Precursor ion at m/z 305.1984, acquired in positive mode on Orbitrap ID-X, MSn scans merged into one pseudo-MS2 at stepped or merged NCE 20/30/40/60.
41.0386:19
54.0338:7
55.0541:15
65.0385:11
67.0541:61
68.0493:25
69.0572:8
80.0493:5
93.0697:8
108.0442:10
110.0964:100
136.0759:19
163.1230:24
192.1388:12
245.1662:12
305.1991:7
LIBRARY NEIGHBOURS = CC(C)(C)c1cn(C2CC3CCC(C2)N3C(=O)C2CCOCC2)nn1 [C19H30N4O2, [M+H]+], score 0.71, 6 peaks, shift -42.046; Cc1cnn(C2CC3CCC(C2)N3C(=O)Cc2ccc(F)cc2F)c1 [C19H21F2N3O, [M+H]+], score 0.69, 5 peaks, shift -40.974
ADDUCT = [M+H]+
CANDIDATE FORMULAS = C13H25FN4O3 (+0.2 ppm), C14H29N2O3P (-1.5 ppm), C9H24N10S (+1.7 ppm), C16H24N4O2 (+3.9 ppm); 5 CHNOPSFCl formulas within 5 ppm
FORMULA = C16H24N4O2
SMILES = COCc1cn(C2CC3CCC(C2)N3C(=O)C2CCC2)nn1
